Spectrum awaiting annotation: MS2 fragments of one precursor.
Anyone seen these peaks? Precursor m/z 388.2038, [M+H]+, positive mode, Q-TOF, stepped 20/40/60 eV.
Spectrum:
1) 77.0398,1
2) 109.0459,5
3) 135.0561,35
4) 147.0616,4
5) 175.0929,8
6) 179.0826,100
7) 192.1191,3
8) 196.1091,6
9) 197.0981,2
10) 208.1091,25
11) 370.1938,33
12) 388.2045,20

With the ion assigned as [M+H]+, the free molecule has mass 388.2038 - 1.0073 = 387.1965.
Elemental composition C21H26FN3O3 (+1.8 ppm, RDBE 10), picked from 73 formulas within 10 ppm.
With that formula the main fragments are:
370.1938 C21H25FN3O2+, loss of water (H2O)
175.0929 C12H12F+, loss of C9H15N3O3
147.0616 C10H8F+, loss of C11H19N3O3
109.0459 C7H6F+, loss of C14H21N3O3; fluorobenzyl
Portions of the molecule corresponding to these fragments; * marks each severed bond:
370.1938 *C1(Cc2cccc(F)c2)CCN(C(=O)c2n[nH]c3c2CC(C)OC3C)CC1
109.0459 *Cc1cccc(F)c1
Spectrum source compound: Fc1cccc(CC2(O)CCN(C(=O)c3n[nH]c4c3CC(C)OC4C)CC2)c1, C21H26FN3O3.
